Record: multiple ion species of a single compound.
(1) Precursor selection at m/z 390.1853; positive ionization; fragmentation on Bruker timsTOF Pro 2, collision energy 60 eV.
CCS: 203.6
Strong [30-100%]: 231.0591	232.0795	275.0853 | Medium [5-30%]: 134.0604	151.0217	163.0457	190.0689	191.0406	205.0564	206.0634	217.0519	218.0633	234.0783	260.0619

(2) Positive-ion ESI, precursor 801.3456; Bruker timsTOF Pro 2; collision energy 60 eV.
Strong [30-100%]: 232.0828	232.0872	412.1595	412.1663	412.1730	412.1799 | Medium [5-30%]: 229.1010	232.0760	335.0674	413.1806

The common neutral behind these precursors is 389.1780 from 390.1853 as [M+H]+; 389.1782 from 801.3456 as [2M+Na]+.
Question: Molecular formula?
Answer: C20H27N3O3S
Question: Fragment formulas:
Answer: from the [M+H]+ precursor, 275.0853 C14H15N2O2S+, 232.0795 C13H14NOS+, 231.0591 C12H11N2OS+, 206.0634 C11H12NOS+, 205.0564 C11H11NOS+
Question: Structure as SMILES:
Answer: C(=O)(NC(C)c1sc(-c2ccc(OC)cc2)nc1C)N1CCC(C)(O)CC1
Question: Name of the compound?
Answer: 4-hydroxy-N-{1-[2-(4-methoxyphenyl)-4-methyl-1,3-thiazol-5-yl]ethyl}-4-methylpiperidine-1-carboxamide
